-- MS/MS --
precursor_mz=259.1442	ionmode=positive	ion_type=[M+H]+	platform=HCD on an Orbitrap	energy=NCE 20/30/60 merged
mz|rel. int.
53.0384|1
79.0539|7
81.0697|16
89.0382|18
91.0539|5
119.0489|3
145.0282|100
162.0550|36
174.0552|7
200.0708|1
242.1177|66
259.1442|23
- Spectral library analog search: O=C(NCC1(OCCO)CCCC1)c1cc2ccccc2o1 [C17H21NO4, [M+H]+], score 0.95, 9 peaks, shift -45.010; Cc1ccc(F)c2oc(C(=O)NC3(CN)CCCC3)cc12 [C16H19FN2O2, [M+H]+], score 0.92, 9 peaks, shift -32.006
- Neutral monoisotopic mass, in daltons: 258.1368
- Formula: C15H18N2O2
- Fragment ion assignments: 242.1177 C15H16NO2+, 162.0550 C9H8NO2+, 145.0282 C9H5O2+, 89.0382 C7H5+, 81.0697 C6H9+
- Deduced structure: NCC1CCCC1NC(=O)c1cc2ccccc2o1
